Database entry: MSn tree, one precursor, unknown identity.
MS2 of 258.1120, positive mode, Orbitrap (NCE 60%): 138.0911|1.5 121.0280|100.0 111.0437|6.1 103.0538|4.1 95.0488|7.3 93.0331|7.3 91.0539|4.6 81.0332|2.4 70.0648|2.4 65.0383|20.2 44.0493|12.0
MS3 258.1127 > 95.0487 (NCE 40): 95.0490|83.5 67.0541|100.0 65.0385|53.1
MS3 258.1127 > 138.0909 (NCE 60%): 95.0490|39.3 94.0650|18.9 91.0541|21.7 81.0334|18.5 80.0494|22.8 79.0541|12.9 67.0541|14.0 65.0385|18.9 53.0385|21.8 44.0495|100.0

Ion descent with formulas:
C15H16NO3+ -(C9H9NO2)-> C6H7O+
C15H16NO3+ -(C7H4O2)-> C8H12NO+
ADDUCT	[M+H]+
FORMULA	C15H15NO3
SMILES	O=C(c1ccccc1O)N1CCC(c2ccco2)C1
